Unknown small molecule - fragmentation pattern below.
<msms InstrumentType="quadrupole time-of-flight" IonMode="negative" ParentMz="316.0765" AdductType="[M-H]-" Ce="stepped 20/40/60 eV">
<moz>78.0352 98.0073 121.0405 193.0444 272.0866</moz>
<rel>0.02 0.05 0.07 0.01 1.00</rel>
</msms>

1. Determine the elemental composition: C15H15N3O3S
2. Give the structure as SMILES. C(=O)(O)c1cccc(C(=O)NC(c2ncc(C)s2)C2CC2)n1
